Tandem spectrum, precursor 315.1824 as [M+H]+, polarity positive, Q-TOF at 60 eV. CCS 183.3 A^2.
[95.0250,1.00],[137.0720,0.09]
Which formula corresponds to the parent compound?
C17H22N4O2
What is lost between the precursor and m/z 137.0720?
C10H14N2O
Sum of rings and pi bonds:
9
Propose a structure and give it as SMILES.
CCCn1cc(C(=O)N2CCN(c3ccccc3O)CC2)cn1
Molecule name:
2-[4-(1-propyl-1H-pyrazole-4-carbonyl)piperazin-1-yl]phenol
